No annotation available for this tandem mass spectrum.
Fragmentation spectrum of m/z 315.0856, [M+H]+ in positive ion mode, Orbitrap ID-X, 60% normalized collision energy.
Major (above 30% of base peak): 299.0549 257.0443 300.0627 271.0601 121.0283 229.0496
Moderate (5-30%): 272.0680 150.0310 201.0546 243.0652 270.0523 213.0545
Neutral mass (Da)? 314.0790. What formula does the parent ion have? C17H15O6+. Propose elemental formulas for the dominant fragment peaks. 300.0627 C16H12O6+, 299.0549 C16H11O6+, 272.0680 C15H12O5+, 271.0601 C15H11O5+, 257.0443 C14H9O5+. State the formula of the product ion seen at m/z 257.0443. C14H9O5+. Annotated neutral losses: CH3 (a methyl radical) to 300.0627. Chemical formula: C17H14O6. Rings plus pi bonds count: 11. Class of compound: Flavonoids. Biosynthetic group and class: Shikimates and Phenylpropanoids / Flavonoids. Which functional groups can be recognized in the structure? phenol, methoxy, benzene ring. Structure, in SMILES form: COc1cc(O)c2c(=O)c(OC)c(-c3ccc(O)cc3)oc2c1. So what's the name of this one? Kumatakenin. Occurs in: Glycyrrhiza glabra, Chiliadenus iphionoides and 42 more.
